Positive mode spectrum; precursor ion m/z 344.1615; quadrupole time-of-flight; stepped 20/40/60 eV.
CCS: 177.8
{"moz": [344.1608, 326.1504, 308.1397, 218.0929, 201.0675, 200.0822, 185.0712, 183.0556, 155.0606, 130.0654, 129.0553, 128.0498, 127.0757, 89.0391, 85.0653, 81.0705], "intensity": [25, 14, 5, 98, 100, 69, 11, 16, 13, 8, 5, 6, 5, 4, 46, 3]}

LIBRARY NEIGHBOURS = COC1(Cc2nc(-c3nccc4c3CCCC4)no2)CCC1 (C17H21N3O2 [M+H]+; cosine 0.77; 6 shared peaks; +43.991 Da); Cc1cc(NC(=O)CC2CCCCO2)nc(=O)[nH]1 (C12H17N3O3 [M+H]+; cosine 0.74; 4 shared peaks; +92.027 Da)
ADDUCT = [M+H]+
NEUTRAL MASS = 343.1532
FORMULA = C18H21N3O4
FRAGMENTS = 218.0929 C11H12N3O2+, 201.0675 C11H9N2O2+, 200.0822 C11H10N3O+
RDBE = 10
SMILES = O=C(CC1CCCCO1)NCc1cccc(-n2ccc(C(=O)O)n2)c1
